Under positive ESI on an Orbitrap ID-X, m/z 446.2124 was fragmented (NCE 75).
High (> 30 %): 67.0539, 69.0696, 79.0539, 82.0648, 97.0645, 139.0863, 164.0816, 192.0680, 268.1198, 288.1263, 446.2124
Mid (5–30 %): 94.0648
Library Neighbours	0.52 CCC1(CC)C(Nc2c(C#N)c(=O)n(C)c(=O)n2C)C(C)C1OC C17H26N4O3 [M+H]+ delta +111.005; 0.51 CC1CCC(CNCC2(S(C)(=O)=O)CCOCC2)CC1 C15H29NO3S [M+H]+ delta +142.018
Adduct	[M+H]+
Formula	C21H25F2N7O2
Precursor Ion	C21H26F2N7O2+
Fragments	268.1198 C14H14N5O+; 97.0645 C6H9O+; 94.0648 C6H8N+; 82.0648 C5H8N+; 79.0539 C6H7+; 69.0696 C5H9+; 67.0539 C5H7+
Smiles	Nc1cc(C(F)F)c(-c2nc(N3C4CCC3COC4)nc(N3C4CCC3COC4)n2)cn1
